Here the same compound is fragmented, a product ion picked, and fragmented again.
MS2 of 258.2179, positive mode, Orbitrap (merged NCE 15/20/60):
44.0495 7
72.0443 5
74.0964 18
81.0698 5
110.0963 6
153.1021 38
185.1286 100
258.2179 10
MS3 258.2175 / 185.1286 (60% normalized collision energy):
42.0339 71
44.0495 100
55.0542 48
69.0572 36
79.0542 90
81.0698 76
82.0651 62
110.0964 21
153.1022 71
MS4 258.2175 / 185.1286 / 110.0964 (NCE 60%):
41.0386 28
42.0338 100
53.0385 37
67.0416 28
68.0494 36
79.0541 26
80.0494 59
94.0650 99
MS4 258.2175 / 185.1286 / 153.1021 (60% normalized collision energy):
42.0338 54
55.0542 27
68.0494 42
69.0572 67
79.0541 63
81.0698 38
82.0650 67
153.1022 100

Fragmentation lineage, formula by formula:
C13H28N3O2+, minus C4H11N gives C9H17N2O2+, minus C2H5NO2 gives C7H12N+
C13H28N3O2+, minus C4H11N gives C9H17N2O2+, minus CH4O gives C8H13N2O+
Precursor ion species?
[M+H]+
Candidate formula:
C13H27N3O2
Molecular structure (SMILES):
CCN(CC)C(=O)NCC1(COC)CCNCC1
